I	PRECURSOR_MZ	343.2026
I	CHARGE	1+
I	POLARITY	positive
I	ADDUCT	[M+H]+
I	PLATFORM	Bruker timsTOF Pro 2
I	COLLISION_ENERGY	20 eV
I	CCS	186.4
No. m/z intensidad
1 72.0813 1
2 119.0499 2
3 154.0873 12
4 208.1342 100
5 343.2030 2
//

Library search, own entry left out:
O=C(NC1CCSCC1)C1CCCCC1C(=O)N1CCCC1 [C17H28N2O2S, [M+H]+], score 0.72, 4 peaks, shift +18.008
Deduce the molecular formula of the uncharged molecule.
C20H26N2O3
Which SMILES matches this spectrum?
N1(C(=O)C2CCCCC2C(=O)NC2COc3ccccc32)CCCC1
